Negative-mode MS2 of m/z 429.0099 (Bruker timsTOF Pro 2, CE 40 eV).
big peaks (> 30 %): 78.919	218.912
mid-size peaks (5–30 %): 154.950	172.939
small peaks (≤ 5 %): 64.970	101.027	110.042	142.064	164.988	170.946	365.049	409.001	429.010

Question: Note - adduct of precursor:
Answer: [M-H]-
Question: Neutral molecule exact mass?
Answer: 430.0162
Question: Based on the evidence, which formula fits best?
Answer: C17H17BrF2N2O2S
Question: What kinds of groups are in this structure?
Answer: aniline nitrogen, sulfonamide, benzene ring, pyrrolidine, aryl fluoride, aryl bromide
Question: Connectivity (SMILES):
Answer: O=S(=O)(NCC1CCN(c2ccc(F)cc2)C1)c1cc(Br)ccc1F
Question: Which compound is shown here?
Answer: 5-bromo-2-fluoro-N-{[1-(4-fluorophenyl)pyrrolidin-3-yl]methyl}benzene-1-sulfonamide
